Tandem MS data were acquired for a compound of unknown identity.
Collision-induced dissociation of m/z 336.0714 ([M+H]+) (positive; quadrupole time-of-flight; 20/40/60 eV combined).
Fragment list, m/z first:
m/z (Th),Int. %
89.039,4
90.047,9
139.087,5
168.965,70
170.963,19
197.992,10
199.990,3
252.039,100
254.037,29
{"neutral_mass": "335.0633", "precursor_ion": "C15H19BrN3O+", "formula": "C15H18BrN3O", "smiles": "Brc1cccc(CN(Cc2nnc(C)o2)CC2CC2)c1"}
